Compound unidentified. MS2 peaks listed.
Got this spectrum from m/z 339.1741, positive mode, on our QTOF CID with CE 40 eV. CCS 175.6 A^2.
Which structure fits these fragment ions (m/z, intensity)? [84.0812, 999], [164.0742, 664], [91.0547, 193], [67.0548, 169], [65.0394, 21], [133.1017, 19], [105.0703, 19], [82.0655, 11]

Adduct [M+H]+ -> M = 339.1741 - 1.0073 = 338.1668 Da
Formula: C17H26N2O3S, +1.2 ppm, RDBE 6 (one of 42 candidates at 10 ppm).
My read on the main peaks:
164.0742 C6H14NO2S+, loss of C11H13NO
91.0547 C7H7+, loss of C10H20N2O3S; benzyl/tropylium
84.0812 C5H10N+, loss of C12H17NO3S
67.0548 C5H7+, loss of C12H20N2O3S
Fragment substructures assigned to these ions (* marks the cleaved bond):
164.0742 *NCC1(S(C)(=O)=O)CCC1
91.0547 *C(*)c1ccccc1
84.0812 *NCC1(*)CCC1
67.0548 *CC1(*)CCC1
Answer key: 3-[(1-methanesulfonylcyclobutyl)methyl]-1-(3-phenylbutan-2-yl)urea (C17H26N2O3S); SMILES CC(NC(=O)NCC1(S(C)(=O)=O)CCC1)C(C)c1ccccc1
